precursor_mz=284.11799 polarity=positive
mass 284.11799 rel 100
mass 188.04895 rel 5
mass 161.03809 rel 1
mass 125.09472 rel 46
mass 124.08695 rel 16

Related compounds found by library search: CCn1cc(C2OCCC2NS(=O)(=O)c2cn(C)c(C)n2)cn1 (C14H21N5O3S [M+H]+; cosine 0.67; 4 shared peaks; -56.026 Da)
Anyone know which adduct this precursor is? [M+H]+
State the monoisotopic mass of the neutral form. 283.1103
Formula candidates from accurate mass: C12H23Cl2NO2 (+0.5 ppm), C11H17N5O2S (+1.5 ppm), C16H14FN3O (-4.9 ppm); 12 CHNOPSFCl formulas within 5 ppm
MolecularFormula: C11H17N5O2S
What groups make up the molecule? sulfonamide, pyrazole
Q: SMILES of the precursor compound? c1(C)nn(C)c(NS(=O)(=O)c2cnn(CC)c2)c1C
Instrument: Orbitrap ID-X
Collision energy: NCE 20
